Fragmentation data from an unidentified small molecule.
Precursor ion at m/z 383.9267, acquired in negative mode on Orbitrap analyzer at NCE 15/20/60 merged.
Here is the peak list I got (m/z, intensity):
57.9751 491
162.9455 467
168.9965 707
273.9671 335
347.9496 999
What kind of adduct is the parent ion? [M+Cl]-
Anyone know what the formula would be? C11H9ClFN3OS3
Structure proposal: CSc1nsc(SCC(=O)Nc2ccc(F)c(Cl)c2)n1
